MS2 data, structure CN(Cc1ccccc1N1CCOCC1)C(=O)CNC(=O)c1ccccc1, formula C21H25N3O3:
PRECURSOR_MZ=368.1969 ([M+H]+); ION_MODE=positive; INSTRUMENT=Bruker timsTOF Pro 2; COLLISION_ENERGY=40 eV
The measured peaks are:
dominant (> 30 %) | 176.108 [C11H14NO+]
intermediate (5–30 %) | 105.034 [C7H5O+] 118.066 [C8H8N+] 146.097 [C10H12N+] 148.113 [C10H14N+]
minor (≤ 5 %) | 120.082 [C8H10N+] 132.080 [C9H10N+] 133.089 [C9H11N+]
